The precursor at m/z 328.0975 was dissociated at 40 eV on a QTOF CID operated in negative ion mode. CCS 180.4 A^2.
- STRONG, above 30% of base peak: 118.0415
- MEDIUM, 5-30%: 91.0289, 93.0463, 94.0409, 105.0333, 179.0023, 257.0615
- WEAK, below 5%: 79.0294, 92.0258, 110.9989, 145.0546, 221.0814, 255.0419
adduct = [M-H]-
neutral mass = 329.1043
formula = C16H16ClN5O
fragments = 179.0023 C8H4ClN2O-, 118.0415 C6H4N3-, 105.0333 C7H5O-
smiles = CCNC(=O)c1cc(Cl)ccc1NCc1cn2cccnc2n1
